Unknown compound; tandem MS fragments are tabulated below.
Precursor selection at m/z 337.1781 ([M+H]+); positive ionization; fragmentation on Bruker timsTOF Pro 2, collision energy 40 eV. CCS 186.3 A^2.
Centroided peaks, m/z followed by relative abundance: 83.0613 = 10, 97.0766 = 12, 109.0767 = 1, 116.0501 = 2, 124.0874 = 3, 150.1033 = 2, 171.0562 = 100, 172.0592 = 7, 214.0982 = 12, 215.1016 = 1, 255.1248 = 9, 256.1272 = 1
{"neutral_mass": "336.1699", "precursor_ion": "C18H21N6O+", "fragments": "255.1248 C14H15N4O+; 214.0982 C12H12N3O+; 171.0562 C10H7N2O+; 124.0874 C6H10N3+; 97.0766 C5H9N2+; 83.0613 C4H7N2+", "formula": "C18H20N6O", "rdbe": "12", "groups": "amide, secondary amine, benzene ring, piperazine, imidazole, pyrazole", "smiles": "Cn1ccnc1C1CNCCN1C(=O)c1cnn(-c2ccccc2)c1", "name": "2-(1-methyl-1H-imidazol-2-yl)-1-(1-phenyl-1H-pyrazole-4-carbonyl)piperazine"}
